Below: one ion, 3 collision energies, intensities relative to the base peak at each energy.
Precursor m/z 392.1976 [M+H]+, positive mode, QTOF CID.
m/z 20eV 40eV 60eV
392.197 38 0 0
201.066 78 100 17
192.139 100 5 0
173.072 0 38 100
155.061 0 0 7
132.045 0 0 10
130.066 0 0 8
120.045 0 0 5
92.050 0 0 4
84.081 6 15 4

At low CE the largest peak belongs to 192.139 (C12H18NO+); by high CE, 173.072 (C10H9N2O+) is largest.
Question: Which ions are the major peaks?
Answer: 201.066 C11H9N2O2+, 192.139 C12H18NO+, 173.072 C10H9N2O+, 84.081 C5H10N+
Question: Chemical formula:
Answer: C23H25N3O3
Question: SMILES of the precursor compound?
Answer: Cc1ccc(OC2CCN(C(=O)CCc3nc4ccccc4c(=O)[nH]3)CC2)cc1
